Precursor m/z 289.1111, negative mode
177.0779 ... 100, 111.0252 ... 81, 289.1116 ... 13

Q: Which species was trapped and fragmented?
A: [M-H]-
Q: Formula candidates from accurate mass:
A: C14H15FN4O2 (+1.6 ppm), C14H18N4OS (-6.1 ppm), C9H18N6O3S (+7.8 ppm), C7H20FN4O5P (+9.8 ppm); 31 CHNOPSFCl formulas within 10 ppm
Q: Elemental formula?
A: C14H15FN4O2
Q: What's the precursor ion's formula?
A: C14H14FN4O2-
Q: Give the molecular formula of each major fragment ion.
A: 177.0779 C8H9N4O-, 111.0252 C6H4FO-
Q: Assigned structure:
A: CCNC(=O)CNc1nccc(Oc2ccc(F)cc2)n1
Q: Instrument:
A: Bruker timsTOF Pro 2
Q: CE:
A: 20 eV
Q: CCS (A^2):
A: 171.0
